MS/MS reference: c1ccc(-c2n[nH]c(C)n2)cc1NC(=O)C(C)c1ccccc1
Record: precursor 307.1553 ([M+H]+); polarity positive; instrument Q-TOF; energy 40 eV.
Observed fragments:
- >30%: 105.070,175.098
- 5-30%: 174.091,307.156,103.055,134.072,201.078
- <5%: 79.055,77.039,119.061,147.080,107.061,201.114,176.082
Collision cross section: 182.8
